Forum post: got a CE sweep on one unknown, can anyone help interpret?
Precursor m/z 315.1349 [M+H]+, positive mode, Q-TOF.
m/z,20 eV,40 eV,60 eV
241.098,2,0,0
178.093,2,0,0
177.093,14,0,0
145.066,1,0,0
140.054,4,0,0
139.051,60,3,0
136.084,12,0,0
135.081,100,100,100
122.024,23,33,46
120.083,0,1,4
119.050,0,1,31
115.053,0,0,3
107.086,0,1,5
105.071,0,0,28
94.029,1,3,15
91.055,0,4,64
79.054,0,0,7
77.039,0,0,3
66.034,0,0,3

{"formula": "C17H18N2O4", "smiles": "COC(=O)CC(NC(=O)c1cccnc1O)c1ccc(C)cc1", "name": "methyl 3-[(2-hydroxypyridin-3-yl)formamido]-3-(4-methylphenyl)propanoate"}
